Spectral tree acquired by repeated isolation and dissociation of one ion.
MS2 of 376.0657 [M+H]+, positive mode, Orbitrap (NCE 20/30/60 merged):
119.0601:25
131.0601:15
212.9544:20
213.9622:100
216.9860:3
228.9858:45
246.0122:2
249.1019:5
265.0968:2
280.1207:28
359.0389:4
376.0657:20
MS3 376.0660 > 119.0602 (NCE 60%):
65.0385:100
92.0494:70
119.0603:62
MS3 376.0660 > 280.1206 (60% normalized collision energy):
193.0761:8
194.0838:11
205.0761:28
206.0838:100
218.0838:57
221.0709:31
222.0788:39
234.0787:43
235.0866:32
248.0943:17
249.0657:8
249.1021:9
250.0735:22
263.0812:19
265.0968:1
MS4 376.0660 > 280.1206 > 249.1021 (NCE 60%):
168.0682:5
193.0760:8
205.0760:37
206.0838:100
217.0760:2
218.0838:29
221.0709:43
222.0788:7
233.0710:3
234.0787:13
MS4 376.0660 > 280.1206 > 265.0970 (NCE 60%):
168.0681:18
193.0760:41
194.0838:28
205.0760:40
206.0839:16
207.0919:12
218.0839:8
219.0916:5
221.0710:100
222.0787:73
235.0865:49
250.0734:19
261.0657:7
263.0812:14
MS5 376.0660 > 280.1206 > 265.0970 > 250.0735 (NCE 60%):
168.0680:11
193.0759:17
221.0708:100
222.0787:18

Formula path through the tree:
C17H19BrN3O2+ -(C10H12BrNO2)-> C7H7N2+
C17H19BrN3O2+ -(BrH3N)-> C17H16N2O2+ -(CH3O)-> C16H13N2O+
C17H19BrN3O2+ -(BrH3N)-> C17H16N2O2+ -(CH3)-> C16H13N2O2+ -(CH3)-> C15H10N2O2+
{"formula": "C17H18BrN3O2", "smiles": "COc1cc(Br)cc(CNCc2nc3ccccc3[nH]2)c1OC"}
